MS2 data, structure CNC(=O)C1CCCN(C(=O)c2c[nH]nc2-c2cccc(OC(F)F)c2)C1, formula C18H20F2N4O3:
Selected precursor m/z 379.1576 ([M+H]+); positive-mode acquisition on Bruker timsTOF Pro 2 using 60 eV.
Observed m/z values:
Strong (> 30 %):
84.082 [C5H10N+] 112.076 [C6H10NO+] 141.046 143.118 [C7H15N2O+] 169.041 170.048 [C10H6N2O+] 187.051 [C10H7N2O2+] 237.048 [C11H7F2N2O2+]
Ion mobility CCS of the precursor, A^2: 183.0
